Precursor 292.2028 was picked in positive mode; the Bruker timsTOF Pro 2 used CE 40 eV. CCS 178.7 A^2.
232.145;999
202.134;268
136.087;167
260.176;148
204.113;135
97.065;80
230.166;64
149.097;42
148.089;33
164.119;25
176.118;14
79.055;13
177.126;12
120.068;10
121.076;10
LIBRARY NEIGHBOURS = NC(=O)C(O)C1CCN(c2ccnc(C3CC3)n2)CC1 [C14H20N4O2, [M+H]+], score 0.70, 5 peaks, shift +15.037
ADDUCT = [M+H]+
NEUTRAL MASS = 291.1947
FORMULA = C16H25N3O2
NEUTRAL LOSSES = CH4O (methanol) to 260.176
GROUPS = methoxy; pyrimidine
SMILES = COC1(CNc2cc(C)nc(C3CCC3)n2)CCOCC1
